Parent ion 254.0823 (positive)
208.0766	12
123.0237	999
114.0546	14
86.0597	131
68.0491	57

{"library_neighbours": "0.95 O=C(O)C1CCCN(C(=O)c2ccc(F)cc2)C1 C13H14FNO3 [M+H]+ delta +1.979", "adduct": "[M+H]+", "candidate_formulas": "C12H12FNO4 (0.0 ppm), C6H13FN5O3P (+4.0 ppm), C9H13F2NO5 (-4.6 ppm), C6H16N5O2PS (-4.8 ppm); 10 CHNOPSFCl formulas within 5 ppm", "formula": "C12H12FNO4", "smiles": "O=C(O)C1CC(O)CN1C(=O)c1ccc(F)cc1", "instrument": "Orbitrap ID-X", "collision_energy": "30% (normalized)"}
